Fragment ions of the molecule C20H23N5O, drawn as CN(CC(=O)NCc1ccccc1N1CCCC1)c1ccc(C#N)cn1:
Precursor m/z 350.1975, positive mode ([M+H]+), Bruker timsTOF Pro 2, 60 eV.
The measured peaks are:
mz 91.0548 abund 0.44 <C7H7+> | mz 103.0295 abund 0.11 <C6H3N2+> | mz 105.0451 abund 0.08 <C6H5N2+> | mz 106.0653 abund 0.04 <C7H8N+> | mz 117.0583 abund 0.16 <C8H7N+> | mz 118.0656 abund 0.54 <C8H8N+> | mz 119.0630 abund 0.17 | mz 120.0565 abund 0.05 <C6H6N3+> | mz 130.0656 abund 0.08 <C9H8N+> | mz 131.0731 abund 0.04 <C9H9N+> | mz 143.0738 abund 0.06 <C10H9N+> | mz 144.0813 abund 0.06 <C10H10N+> | mz 145.0885 abund 0.04 <C10H11N+> | mz 146.0720 abund 1.00 <C8H8N3+> | mz 158.0970 abund 0.20 <C11H12N+> | mz 160.1126 abund 0.98 <C11H14N+>
